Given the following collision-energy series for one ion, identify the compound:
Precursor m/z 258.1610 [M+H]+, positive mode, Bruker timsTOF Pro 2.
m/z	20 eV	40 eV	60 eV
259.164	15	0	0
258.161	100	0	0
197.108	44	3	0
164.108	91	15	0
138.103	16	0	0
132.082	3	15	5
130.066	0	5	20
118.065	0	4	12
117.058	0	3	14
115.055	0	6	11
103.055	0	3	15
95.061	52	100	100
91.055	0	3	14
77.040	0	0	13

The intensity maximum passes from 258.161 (C15H20N3O+) at low energy to 95.061 (C5H7N2+) at high energy.
Formula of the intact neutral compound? C15H19N3O. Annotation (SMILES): Cc1c[nH]nc1CN1CCOC(c2ccccc2)C1.
